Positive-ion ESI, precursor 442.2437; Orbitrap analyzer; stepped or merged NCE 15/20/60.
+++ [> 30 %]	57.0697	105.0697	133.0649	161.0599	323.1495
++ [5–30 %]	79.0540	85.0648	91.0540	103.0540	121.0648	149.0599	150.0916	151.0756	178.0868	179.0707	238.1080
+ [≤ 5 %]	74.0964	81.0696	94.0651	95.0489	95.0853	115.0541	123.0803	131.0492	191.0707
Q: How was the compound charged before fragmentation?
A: [M+NH4]+
Q: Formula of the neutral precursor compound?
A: C22H32O8
Q: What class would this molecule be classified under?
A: Lipids and lipid-like molecules > Prenol lipids > Monoterpenoids
Q: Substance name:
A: Didrovaltrate
Q: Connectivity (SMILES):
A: O(CC1=COC(OC(=O)CC(C)C)C2C1CC(OC(C)=O)C21CO1)C(=O)CC(C)C
Q: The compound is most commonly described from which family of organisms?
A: Caprifoliaceae
